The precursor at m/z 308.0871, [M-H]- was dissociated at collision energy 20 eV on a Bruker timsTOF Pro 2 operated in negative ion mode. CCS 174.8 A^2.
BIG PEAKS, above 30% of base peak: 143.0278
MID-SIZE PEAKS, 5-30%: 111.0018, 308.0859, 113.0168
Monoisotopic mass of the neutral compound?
309.0947
Candidate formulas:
C14H16FN3O2S (-1.1 ppm), C9H19F4N3S2 (-4.1 ppm), C11H17F2N3O3S (-4.8 ppm), C14H19N3OS2 (-8.3 ppm); 48 CHNOPSFCl formulas within 10 ppm
What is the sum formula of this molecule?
C14H16FN3O2S
How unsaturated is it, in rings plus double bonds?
8
Propose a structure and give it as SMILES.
COCc1csc(NC(=O)NCCc2ccccc2F)n1
What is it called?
1-[2-(2-fluorophenyl)ethyl]-3-[4-(methoxymethyl)-1,3-thiazol-2-yl]urea
